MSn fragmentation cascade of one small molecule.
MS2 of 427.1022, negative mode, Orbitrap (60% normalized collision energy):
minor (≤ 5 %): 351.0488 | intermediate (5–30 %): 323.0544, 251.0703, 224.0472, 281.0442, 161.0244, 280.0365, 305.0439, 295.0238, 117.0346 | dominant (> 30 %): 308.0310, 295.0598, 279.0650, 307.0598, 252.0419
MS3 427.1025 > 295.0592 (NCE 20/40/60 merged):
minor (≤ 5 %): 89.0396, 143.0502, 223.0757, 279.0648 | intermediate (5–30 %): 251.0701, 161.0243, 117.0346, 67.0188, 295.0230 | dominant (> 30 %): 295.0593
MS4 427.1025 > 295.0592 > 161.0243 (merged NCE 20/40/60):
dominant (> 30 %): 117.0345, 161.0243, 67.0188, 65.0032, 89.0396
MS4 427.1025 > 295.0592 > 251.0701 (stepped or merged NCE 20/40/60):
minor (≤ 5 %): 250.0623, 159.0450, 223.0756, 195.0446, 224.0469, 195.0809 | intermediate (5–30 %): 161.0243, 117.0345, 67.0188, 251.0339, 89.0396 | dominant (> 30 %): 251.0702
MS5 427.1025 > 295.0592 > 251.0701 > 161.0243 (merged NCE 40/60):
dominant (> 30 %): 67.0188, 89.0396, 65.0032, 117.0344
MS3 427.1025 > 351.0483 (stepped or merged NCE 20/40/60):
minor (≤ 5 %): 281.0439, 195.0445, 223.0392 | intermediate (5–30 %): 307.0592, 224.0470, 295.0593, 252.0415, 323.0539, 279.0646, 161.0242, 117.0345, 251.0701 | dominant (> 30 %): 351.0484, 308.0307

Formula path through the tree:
C22H19O9- -(C5H8O4)-> C17H11O5- -(CO2)-> C16H11O3-
C22H19O9- -(C3H8O2)-> C19H11O7-
Question: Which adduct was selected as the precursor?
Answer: [M-H]-
Question: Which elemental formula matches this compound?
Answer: C22H20O9
Question: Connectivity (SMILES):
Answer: CC(C)(O)CC(O)c1ccc(O)c2c(=O)c3c(O)c4c(cc3oc12)OC1OC=CC41O
